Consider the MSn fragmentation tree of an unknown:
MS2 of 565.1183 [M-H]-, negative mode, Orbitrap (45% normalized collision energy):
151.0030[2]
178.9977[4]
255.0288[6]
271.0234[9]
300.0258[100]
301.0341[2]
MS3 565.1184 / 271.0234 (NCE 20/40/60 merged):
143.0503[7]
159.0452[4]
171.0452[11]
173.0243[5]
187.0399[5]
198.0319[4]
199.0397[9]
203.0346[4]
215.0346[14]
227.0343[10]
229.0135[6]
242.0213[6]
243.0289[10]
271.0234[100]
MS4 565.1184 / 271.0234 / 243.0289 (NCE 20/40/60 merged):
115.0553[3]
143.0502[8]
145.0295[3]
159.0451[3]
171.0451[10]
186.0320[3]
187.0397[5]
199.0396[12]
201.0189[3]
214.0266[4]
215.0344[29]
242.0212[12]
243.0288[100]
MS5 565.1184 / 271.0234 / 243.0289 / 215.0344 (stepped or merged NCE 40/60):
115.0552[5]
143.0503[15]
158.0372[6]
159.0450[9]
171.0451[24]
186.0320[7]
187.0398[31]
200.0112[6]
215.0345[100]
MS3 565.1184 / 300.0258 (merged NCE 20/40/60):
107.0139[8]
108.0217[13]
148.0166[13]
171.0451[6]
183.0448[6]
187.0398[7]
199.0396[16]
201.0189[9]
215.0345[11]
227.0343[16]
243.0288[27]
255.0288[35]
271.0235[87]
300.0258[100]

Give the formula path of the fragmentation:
C25H25O15-, minus C11H18O9 gives C14H7O6-, minus CO gives C13H7O5-, minus CO gives C12H7O4-
C25H25O15-, minus C10H17O8 gives C15H8O7-
Formula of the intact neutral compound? C25H26O15. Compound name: Quercetin 3-xylosyl-(1->2)-alpha-L-arabinofuranoside. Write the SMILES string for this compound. O=c1c(OC2OC(CO)C(O)C2OC2OCC(O)C(O)C2O)c(-c2ccc(O)c(O)c2)oc2cc(O)cc(O)c12. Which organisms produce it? Persoonia gunnii, Cenarrhenes nitida, Bellendena montana and others.
